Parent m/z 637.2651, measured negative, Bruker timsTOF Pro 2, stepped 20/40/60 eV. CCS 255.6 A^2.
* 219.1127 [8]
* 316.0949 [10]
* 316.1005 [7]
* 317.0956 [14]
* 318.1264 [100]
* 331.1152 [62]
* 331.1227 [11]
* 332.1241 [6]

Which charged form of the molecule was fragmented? [2M-H]-
Neutral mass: 319.1354
Molecular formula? C16H21N3O2S
Fragment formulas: 219.1127 C12H15N2O2-
What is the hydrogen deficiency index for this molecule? 8
What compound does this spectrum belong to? 2-hydroxy-N-[1-(2-methyl-1,3-thiazol-5-yl)ethyl]-6-(2-methylpropyl)pyridine-4-carboxamide
Connectivity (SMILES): Cc1ncc(C(C)NC(=O)c2cc(O)nc(CC(C)C)c2)s1
